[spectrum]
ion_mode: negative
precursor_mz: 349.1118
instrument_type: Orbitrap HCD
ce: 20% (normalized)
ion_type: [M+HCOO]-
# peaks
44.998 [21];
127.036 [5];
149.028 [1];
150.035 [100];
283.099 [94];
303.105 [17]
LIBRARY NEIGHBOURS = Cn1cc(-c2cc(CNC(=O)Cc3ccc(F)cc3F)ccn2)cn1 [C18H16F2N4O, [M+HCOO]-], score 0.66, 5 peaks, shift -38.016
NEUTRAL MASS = 304.1136
FORMULA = C15H14F2N4O
RDBE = 10
GROUPS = amide; benzene ring; aryl fluoride
SMILES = O=C(Cc1ccc(F)cc1F)NC1CN(c2cnccn2)C1
